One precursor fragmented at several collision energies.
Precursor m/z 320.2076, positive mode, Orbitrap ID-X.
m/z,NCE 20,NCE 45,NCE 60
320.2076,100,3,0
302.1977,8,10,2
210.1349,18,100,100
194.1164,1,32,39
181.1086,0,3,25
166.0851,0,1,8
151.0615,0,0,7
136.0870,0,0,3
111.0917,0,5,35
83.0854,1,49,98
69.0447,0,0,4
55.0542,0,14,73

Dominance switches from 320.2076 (C16H26N5O2+) to 210.1349 (C9H16N5O+) across the collision energy range.
Q: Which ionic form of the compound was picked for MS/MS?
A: [M+H]+
Q: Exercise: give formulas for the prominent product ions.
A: 302.1977 C16H24N5O+, 210.1349 C9H16N5O+, 181.1086 C8H13N4O+, 83.0854 C6H11+, 55.0542 C4H7+
Q: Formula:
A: C16H25N5O2
Q: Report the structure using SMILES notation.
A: COc1nc(CNC(=O)C2CCCCC2)nc(N2CCCC2)n1
